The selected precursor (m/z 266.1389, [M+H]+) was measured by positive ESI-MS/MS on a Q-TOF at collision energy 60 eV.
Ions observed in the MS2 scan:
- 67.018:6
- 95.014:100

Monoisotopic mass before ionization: 265.1314. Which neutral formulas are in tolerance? C14H19NO4 (+0.8 ppm), C12H21F2NOS (+1.6 ppm), C7H19N7O2S (-1.8 ppm), C15H15N5 (-4.2 ppm), C15H20FNS (+5.9 ppm); 12 CHNOPSFCl formulas within 10 ppm. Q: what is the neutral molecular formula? C14H19NO4. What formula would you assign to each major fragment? 95.014 C5H3O2+, 67.018 C4H3O+. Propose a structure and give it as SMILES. O=C(c1ccoc1)N1CCOCC1C1CCCC1O.
